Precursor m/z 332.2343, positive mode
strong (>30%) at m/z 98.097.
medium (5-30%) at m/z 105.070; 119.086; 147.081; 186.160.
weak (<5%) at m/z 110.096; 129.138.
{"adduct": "[M+H]+", "formula": "C19H29N3O2", "smiles": "CNCC1CCN(C(=O)CNC(=O)CCc2ccc(C)cc2)CC1", "instrument": "Bruker timsTOF Pro 2", "collision_energy": "40 eV", "ccs": "168.9"}
